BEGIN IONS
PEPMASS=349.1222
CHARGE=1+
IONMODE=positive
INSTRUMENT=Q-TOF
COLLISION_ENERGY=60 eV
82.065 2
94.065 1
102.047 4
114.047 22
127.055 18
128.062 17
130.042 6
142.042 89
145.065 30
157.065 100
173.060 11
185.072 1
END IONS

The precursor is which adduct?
[M+H]+
Note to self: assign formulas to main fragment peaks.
157.065 C11H9O+, 145.065 C10H9O+, 142.042 C10H6O+
Single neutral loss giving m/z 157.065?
C6H12N2O3S
Identify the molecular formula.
C17H20N2O4S
Please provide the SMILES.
COc1ccc2cc(S(=O)(=O)N3CCC(C(N)=O)CC3)ccc2c1
